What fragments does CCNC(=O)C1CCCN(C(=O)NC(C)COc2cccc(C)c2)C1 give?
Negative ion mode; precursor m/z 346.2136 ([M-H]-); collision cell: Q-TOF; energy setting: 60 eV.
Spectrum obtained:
big peaks [30-100%]: 107.051 | mid-size peaks [5-30%]: 86.061,106.041,155.118
CCS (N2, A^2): 190.0
